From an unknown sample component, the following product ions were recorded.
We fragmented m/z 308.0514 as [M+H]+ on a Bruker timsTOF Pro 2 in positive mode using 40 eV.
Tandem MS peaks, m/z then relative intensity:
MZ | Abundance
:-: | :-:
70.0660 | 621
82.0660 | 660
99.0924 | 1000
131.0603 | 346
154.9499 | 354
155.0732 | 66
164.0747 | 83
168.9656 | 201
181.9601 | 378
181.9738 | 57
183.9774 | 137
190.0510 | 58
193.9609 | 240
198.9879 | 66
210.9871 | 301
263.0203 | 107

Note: [M+H]+ assumed; M = 308.0514 - 1.0073 = 307.0441 Da.
Elemental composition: C12H14BrN5, +2.8 ppm, RDBE 8.
Which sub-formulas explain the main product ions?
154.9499 C6H4Br+, loss of C6H11N5
82.0660 C5H8N+, loss of C7H7BrN4
70.0660 C4H8N+, loss of C8H7BrN4; pyrrolinium (proline/pyrrolidine immonium)
Q: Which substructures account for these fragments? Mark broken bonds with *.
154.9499 *c1ccc(Br)cc1
82.0660 *CC1CCNC1
70.0660 *C1CCNC1
The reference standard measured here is 5-(4-bromophenyl)-2-[(pyrrolidin-3-yl)methyl]-2H-1,2,3,4-tetrazole, C12H14BrN5, Brc1ccc(-c2nnn(CC3CCNC3)n2)cc1.
